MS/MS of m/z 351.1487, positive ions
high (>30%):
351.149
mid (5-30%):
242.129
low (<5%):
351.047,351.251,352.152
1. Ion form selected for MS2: [M+H]+
2. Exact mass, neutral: 350.1413
3. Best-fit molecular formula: C16H22N4O3S
4. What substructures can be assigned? sulfonamide, benzene ring, piperidine, pyrimidine
5. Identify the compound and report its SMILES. CN(C1CCCN(c2nc3ccccc3c(=O)n2C)C1)S(C)(=O)=O
6. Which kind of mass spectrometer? Orbitrap ID-X
7. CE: NCE 20%
